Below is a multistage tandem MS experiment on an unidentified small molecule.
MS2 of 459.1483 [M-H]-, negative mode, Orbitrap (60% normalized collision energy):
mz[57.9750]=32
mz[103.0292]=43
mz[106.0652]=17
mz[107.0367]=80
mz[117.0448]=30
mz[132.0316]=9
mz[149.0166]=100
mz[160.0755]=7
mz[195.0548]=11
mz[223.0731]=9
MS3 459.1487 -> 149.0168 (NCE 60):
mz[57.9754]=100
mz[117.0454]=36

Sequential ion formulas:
C25H23N4O3S- -(C18H18N2O3)-> C7H5N2S-
1. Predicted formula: C25H24N4O3S
2. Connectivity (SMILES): COc1ccc(N2C(=O)C(CC(=O)Nc3cccc(C)c3)N(Cc3ccncc3)C2=S)cc1
